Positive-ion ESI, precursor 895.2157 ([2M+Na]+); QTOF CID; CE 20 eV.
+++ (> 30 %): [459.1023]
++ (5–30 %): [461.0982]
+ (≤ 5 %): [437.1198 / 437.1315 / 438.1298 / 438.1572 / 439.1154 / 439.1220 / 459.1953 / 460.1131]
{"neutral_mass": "436.1127", "formula": "C20H24N2O5S2", "precursor_ion": "C40H48N4NaO10S4+"}
